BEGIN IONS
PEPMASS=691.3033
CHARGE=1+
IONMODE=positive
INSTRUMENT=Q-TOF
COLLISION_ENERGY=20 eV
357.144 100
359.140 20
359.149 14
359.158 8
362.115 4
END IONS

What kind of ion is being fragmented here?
[2M+Na]+
Anyone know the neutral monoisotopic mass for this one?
334.1560
Proposed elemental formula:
C17H23ClN4O
